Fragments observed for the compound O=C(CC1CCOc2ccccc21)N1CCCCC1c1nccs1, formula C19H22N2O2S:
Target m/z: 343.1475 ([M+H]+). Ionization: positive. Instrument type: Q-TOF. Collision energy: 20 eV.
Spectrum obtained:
m/z, relative abundance, label
84.0813, 23, C5H10N+
86.0064, 6, C3H4NS+
133.0652, 6, C9H9O+
169.0798, 100, C8H13N2S+
258.1493, 3, C16H20NO2+
343.1479, 83, C19H23N2O2S+
